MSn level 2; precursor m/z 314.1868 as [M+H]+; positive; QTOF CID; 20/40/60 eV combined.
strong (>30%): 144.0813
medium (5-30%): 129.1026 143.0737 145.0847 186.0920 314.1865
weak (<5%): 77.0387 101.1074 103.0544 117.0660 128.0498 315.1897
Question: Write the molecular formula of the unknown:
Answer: C18H23N3O2
Question: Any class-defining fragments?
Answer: 77.0387 = phenyl
Question: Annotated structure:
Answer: CN1CCCN(C(=O)CCc2cn(C)c3ccccc23)CC1=O
